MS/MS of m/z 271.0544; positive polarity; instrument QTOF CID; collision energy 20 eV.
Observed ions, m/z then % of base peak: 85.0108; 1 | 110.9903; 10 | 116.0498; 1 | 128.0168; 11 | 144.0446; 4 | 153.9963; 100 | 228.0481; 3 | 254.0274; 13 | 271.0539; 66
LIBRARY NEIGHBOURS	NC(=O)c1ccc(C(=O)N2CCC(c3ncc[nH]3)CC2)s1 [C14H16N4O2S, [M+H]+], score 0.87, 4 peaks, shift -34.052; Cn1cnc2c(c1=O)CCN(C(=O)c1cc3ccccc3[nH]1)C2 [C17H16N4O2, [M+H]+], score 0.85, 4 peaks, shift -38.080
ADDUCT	[M+H]+
NEUTRAL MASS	270.0463
FORMULA	C14H10N2O2S
FRAGMENTS	254.0274 C14H8NO2S+, 153.9963 C6H4NO2S+, 144.0446 C9H6NO+, 128.0168 C5H6NOS+, 110.9903 C5H3OS+
NEUTRAL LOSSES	H3N (ammonia) to 254.0274
SMILES	C#Cc1cccc(NC(=O)c2ccc(C(N)=O)s2)c1
